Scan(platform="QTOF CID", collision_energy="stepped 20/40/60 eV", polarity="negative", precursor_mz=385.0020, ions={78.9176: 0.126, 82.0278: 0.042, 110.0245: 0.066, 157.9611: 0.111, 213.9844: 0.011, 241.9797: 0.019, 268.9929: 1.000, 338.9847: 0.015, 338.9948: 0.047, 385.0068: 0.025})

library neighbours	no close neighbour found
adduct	[M+HCOO]-
neutral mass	340.0034
formula	C11H12BrF3N2O2
fragments	338.9948 C11H11BrF3N2O2-; 268.9929 C10H10BrN2O2-; 157.9611 C5H5BrN-; 110.0245 C5H4NO2-; 78.9176 Br-
neutral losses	CH2O2 (formic acid from the adduct) to 338.9948
smiles	Cn1cc(Br)cc1C(=O)N1CCC(O)(C(F)(F)F)C1
name	1-(4-bromo-1-methyl-1H-pyrrole-2-carbonyl)-3-(trifluoromethyl)pyrrolidin-3-ol
